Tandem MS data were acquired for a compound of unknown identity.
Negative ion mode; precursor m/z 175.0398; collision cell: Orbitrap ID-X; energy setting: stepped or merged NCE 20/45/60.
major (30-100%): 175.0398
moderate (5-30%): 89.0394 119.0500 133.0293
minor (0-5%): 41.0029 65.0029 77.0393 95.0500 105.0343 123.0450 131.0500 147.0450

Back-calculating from [M-H]-, 175.0398 + 1.0073 yields a neutral mass of 176.0471 Da.
With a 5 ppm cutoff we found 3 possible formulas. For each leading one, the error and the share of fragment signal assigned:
C8H10F2S -0.3 ppm, 15%
C10H8O3 -1.5 ppm, 100%
C5H9ClN4O +3.3 ppm, 13%
Result: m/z 119.0500 explained (C8H7O-, C10H8O3); not explained (C8H10F2S).
Selected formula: C10H8O3 (error -1.5 ppm, RDBE 7).
Fragment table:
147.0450 C9H7O2-, loss of carbon monoxide (CO)
133.0293 C8H5O2-, loss of C2H2O
119.0500 C8H7O-, loss of C2O2
Natural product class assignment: Shikimates and Phenylpropanoids / Coumarins / Simple coumarins
Confirmed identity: 4-methylumbelliferone, C10H8O3, Cc1cc(=O)oc2cc(O)ccc12
